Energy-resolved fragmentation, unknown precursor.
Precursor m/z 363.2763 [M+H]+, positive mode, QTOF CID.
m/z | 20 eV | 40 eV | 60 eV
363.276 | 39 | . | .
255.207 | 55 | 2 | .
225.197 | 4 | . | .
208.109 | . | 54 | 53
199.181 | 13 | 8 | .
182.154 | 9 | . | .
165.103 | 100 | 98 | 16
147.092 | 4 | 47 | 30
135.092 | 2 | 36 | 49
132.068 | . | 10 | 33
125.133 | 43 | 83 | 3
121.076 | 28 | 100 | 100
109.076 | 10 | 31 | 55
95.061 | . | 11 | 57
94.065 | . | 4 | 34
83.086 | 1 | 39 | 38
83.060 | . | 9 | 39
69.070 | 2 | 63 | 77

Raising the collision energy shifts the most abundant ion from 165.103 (C9H13N2O+) to 121.076 (C7H9N2+).
{"fragments": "255.207 C14H27N2O2+, 208.109 C10H14N3O2+, 199.181 C11H23N2O+, 165.103 C9H13N2O+, 147.092 C9H11N2+, 135.092 C8H11N2+, 132.068 C8H8N2+, 125.133 C9H17+", "formula": "C20H34N4O2", "smiles": "CN(C(=O)NC1CCOC(c2ccnn2C)C1)C1CCCC1C(C)(C)C"}
